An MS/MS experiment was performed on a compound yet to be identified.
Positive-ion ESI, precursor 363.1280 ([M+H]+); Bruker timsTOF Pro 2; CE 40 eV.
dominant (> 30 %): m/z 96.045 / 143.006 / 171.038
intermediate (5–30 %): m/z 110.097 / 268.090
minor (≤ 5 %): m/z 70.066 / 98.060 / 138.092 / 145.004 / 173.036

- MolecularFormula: C19H20ClFN2O2
- Please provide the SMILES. C1CN(C(=O)C(C)(C)c2ccc(Cl)cc2F)CC1Oc1cccnc1
- Compound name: 2-(4-chloro-2-fluorophenyl)-2-methyl-1-[3-(pyridin-3-yloxy)pyrrolidin-1-yl]propan-1-one
